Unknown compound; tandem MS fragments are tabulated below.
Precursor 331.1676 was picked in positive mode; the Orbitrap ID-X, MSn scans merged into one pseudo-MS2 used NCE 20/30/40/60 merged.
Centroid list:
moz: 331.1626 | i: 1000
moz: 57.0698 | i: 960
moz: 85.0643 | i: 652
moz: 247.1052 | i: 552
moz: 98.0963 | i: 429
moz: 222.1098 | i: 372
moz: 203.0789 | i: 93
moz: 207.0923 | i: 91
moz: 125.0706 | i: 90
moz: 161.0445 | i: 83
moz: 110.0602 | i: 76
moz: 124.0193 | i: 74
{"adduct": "[M+H]+", "neutral_mass": "330.1593", "precursor_ion": "C19H19N6+", "fragments": "124.0193 C9H2N+; 57.0698 C4H9+", "diagnostic_ions": "57.0698 = butyl cation", "formula": "C19H18N6", "rdbe": "14", "groups": "pyridine; piperidine; pyrazole", "smiles": "c1cnc2nc(C3CCN(c4nccn5nccc45)CC3)ccc2c1"}
